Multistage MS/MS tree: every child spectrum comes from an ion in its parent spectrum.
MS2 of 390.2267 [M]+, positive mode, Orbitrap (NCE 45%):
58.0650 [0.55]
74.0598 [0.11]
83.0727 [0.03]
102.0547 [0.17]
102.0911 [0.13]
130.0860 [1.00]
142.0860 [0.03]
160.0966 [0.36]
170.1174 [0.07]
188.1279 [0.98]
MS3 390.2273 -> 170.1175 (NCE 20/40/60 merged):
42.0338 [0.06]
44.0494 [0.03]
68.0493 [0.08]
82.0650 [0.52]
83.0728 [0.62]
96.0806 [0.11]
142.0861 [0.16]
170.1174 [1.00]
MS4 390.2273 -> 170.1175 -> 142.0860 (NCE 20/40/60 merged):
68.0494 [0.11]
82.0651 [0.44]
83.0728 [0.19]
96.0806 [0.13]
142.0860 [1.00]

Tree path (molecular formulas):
C22H32NO5+ -(C13H16O3)-> C9H16NO2+ -(C2H4)-> C7H12NO2+
Formula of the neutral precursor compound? C22H32NO5+
Report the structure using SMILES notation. C(=O)(OC1CC[N+](C)(CC(=O)OCC)C1)C(O)(c1ccccc1)C1CCCC1
Compound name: Sofpironium
